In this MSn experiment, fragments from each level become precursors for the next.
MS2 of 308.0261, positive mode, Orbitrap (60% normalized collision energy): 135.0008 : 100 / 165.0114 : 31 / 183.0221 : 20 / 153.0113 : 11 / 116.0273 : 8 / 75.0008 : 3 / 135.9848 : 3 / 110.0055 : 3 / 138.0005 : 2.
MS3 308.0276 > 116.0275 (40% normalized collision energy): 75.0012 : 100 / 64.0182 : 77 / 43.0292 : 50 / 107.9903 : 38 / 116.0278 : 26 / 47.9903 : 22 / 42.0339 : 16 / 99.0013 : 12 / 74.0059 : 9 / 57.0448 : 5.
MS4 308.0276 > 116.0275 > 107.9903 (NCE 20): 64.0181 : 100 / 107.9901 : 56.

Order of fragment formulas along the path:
C11H10N5O2S2+ -(C8H4N2O2S)-> C3H6N3S+
Ion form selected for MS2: [M+H]+. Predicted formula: C11H9N5O2S2. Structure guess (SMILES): Cc1nnc(NC(=O)Cn2cnc3sccc3c2=O)s1.
